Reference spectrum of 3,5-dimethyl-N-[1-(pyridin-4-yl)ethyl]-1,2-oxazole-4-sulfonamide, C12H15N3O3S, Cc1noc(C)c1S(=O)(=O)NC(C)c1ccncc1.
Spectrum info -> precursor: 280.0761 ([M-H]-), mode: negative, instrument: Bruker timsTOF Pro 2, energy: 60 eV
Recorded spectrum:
# SMALL, below 5%
104.049 [C7H6N-]; 130.053; 131.058; 157.078; 200.081; 264.046 [C11H10N3O3S-]
# MEDIUM, 5-30%
63.962 [O2S-]; 64.971 [HO2S-]; 65.998; 77.965 [NO2S-]; 78.039; 78.975 [HNO2S-]; 82.032; 106.065 [C7H8N-]; 158.072; 187.013; 187.018 [C6H7N2O3S-]
# LARGE, above 30% of base peak
78.035 [C5H4N-]; 82.030 [C4H4NO-]; 96.046 [C5H6NO-]
Ion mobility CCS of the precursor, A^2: 158.8
